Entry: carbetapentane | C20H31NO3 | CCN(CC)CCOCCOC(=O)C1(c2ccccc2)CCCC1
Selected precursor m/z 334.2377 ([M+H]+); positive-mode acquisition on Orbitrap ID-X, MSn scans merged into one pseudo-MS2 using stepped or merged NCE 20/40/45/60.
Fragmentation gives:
100.1118 [1000]
334.2372 [614]
44.0494 [368]
91.0540 [272]
72.0805 [212]
145.1009 [116]
65.0385 [55]
73.0280 [43]
217.1220 [28]
67.0540 [26]
149.0595 [20]
